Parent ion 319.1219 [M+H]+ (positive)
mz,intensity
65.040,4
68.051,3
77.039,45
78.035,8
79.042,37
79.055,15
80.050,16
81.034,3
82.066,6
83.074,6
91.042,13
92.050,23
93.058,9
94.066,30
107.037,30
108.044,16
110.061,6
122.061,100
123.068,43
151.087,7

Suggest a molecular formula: C17H19ClN2O2
What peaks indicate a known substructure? 77.039 = phenyl
Structure, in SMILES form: COc1cccc(CN2CCC(Oc3ccccc3Cl)C2)n1
Which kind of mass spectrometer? Bruker timsTOF Pro 2
CE: 60 eV
Collision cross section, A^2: 169.7
